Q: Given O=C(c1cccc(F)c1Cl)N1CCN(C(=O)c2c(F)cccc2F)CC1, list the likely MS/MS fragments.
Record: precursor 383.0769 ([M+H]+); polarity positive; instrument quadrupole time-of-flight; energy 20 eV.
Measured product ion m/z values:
> 156.9857  999
> 383.0769  831
> 141.0152  208
CCS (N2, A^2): 183.9
